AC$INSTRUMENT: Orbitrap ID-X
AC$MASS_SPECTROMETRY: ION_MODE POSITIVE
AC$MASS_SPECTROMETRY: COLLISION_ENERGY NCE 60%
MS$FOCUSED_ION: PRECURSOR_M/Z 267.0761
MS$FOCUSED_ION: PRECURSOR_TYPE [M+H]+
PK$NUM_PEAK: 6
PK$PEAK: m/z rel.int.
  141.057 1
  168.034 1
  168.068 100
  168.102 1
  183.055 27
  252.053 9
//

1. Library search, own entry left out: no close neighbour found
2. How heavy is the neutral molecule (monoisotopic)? 266.0691
3. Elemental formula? C15H10N2O3
4. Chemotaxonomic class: Indolonaphthyridine alkaloids
5. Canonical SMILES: COc1c(O)c(=O)n2c3ccccc3c3ccnc1c32
6. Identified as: Nigakinone
7. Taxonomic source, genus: Picrasma
